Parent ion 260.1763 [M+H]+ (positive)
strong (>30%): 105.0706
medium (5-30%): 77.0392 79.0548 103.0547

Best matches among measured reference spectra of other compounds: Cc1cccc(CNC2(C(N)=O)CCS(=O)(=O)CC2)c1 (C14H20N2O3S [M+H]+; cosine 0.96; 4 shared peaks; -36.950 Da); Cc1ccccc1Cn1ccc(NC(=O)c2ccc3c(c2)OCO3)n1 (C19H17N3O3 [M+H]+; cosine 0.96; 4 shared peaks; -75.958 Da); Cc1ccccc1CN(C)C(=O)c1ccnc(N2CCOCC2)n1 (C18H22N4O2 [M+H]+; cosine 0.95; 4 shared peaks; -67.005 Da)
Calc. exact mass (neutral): 259.1685
Candidate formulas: C15H21N3O (+2.2 ppm), C14H26ClNO (-4.9 ppm), C10H21F4N3 (+7.2 ppm), C8H18FN9 (+8.1 ppm); 6 CHNOPSFCl formulas within 10 ppm
What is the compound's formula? C15H21N3O
What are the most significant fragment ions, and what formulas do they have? 105.0706 C8H9+; 103.0547 C8H7+; 79.0548 C6H7+; 77.0392 C6H5+
Identify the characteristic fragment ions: 77.0392 = phenyl
Molecule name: ethyl[(5-ethyl-1,2,4-oxadiazol-3-yl)methyl][(2-methylphenyl)methyl]amine
Deduced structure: o1nc(CN(CC)Cc2ccccc2C)nc1CC
Which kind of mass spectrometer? Bruker timsTOF Pro 2
Which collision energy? 40 eV
CCS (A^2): 161.0
